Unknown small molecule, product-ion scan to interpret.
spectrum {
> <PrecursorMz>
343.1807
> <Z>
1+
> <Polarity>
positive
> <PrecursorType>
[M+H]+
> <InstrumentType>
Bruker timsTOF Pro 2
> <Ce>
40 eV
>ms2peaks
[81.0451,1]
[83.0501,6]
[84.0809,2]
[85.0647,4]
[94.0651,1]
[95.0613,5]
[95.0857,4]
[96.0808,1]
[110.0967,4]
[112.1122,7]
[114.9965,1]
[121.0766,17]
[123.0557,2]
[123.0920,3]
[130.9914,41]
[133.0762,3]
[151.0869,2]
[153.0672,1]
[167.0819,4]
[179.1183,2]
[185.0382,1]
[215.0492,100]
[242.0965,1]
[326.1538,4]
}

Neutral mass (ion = [M+H]+): 343.1807 - 1.0073 = 342.1734 Da.
44 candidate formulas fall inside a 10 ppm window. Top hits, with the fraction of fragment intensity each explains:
C23H22N2O +0.6 ppm, 71%
C13H20F2N8O +1.8 ppm, 74%
C15H26N4O3S +2.5 ppm, 95%
m/z 130.9914 is explained by C15H26N4O3S as C3H3N2O2S+; no subformula of C13H20F2N8O matches it.
Taking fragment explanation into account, C15H26N4O3S ranks highest (+2.5 ppm; RDBE 5).
Product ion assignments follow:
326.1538 C15H24N3O3S+, loss of ammonia (H3N)
215.0492 C8H11N2O3S+, loss of C7H16N2
130.9914 C3H3N2O2S+, loss of C12H24N2O
121.0766 C7H9N2+, loss of C8H18N2O3S
112.1122 C7H14N+, loss of C8H13N3O3S
110.0967 C7H12N+, loss of C8H15N3O3S
95.0613 C5H7N2+, loss of C10H20N2O3S
85.0647 C5H9O+, loss of C10H18N4O2S
83.0501 C5H7O+, loss of C10H20N4O2S
Fragment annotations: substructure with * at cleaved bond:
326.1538 *C(C)C1CCCCN1S(=O)(=O)c1cnn(C2CCOCC2)c1
215.0492 *S(=O)(=O)c1cnn(C2CCOCC2)c1
130.9914 *n1cc(S(*)(=O)=O)cn1
110.0967 *C(C)C1CCCCN1*
The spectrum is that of 1-(1-{[1-(oxan-4-yl)-1H-pyrazol-4-yl]sulfonyl}piperidin-2-yl)ethan-1-amine, C15H26N4O3S, SMILES CC(N)C1CCCCN1S(=O)(=O)c1cnn(C2CCOCC2)c1.
